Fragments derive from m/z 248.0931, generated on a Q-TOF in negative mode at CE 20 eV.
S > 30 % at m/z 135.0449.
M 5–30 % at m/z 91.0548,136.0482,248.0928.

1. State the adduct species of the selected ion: [M-H]-
2. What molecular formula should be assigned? C13H15NO4
3. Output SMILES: Cc1cccc(C(=O)N2CCOCC2C(=O)O)c1
